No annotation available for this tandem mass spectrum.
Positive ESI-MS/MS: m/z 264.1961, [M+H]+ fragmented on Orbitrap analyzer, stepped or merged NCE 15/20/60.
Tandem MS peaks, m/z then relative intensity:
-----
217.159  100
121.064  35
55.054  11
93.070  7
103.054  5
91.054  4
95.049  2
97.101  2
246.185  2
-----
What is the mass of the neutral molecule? 263.1885. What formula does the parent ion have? C16H26NO2+. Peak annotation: 217.159 C15H21O+, 121.064 C8H9O+, 55.054 C4H7+. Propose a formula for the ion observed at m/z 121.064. C8H9O+. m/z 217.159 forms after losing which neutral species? CH5NO. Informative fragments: 91.054 = benzyl/tropylium. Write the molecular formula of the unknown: C16H25NO2. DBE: 5. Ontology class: Benzenoids > Phenol ethers. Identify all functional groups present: alcohol, primary amine, benzene ring. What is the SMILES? NCCC(O)c1cccc(OCC2CCCCC2)c1. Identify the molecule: Emixustat.
